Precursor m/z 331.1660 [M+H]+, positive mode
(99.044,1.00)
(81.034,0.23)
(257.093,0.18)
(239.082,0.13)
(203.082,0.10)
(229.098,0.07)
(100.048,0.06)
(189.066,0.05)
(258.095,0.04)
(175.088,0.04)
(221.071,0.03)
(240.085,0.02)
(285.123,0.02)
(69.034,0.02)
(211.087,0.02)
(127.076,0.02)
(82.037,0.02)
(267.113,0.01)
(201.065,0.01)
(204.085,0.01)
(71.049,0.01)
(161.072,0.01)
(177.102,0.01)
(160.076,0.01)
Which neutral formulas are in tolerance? C18H22N2O4 (+2.3 ppm), C14H28ClFO5 (-6.7 ppm), C11H19FN8O3 (+7.0 ppm), C15H26N2O4S (-7.9 ppm), C15H23F5O2 (-9.4 ppm); 48 CHNOPSFCl formulas within 10 ppm
Based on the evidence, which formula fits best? C18H22N2O4
Canonical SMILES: CCOC(=O)C1(C(=O)Nc2cccc(N3CCCC3=O)c2)CCC1
Instrument: Bruker timsTOF Pro 2
Which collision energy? 40 eV
Collision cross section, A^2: 181.2
